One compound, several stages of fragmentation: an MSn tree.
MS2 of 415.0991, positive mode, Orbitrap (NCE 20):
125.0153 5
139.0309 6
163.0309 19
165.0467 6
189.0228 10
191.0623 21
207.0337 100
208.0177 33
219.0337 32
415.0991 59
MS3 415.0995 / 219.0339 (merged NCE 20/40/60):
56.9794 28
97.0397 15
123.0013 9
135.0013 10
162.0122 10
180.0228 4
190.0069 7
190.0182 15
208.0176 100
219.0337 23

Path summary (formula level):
C20H20ClN4O2S+, minus C11H13ClO gives C9H7N4OS+
Adduct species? [M+H]+. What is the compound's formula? C20H19ClN4O2S. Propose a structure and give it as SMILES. O=C(NCC1(c2cccc(Cl)c2)CCOCC1)c1csc(-c2cnccn2)n1.
